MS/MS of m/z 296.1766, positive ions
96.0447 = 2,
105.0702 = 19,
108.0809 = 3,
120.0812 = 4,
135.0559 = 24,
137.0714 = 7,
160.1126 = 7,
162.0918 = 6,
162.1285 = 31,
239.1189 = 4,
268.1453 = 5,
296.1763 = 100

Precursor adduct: [M+H]+
Formula: C18H21N3O
Which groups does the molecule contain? amide; benzene ring; pyrimidine
Proposed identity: N-cyclopropyl-2,4-dimethyl-N-[(3-methylphenyl)methyl]pyrimidine-5-carboxamide
Structure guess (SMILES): Cc1cccc(CN(C(=O)c2cnc(C)nc2C)C2CC2)c1
Which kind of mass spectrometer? Bruker timsTOF Pro 2
CE: 20 eV
Collision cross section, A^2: 172.2
